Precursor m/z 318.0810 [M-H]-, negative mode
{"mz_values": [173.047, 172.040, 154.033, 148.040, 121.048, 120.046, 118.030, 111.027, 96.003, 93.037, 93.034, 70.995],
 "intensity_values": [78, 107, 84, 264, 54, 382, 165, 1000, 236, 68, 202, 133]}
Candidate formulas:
C9H17N7O2S2 (-0.7 ppm), C10H16F3NO7 (+1.2 ppm), C16H17NO4S (+1.4 ppm), C16H18ClN3S (-8.5 ppm), C10H17ClF3N3O3 (-8.7 ppm); 57 CHNOPSFCl formulas within 10 ppm
Which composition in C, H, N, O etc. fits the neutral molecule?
C16H17NO4S
Fragment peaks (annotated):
148.040 C8H6NO2-; 120.046 C7H6NO-; 111.027 C6H7S-; 96.003 C5H4S-; 93.034 C6H5O-
Which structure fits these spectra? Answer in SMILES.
c1c(CNC(=O)c2csc(C)c2C)cccc1OCC(=O)O
MS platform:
Bruker timsTOF Pro 2
Collision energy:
60 eV
CCS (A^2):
176.8
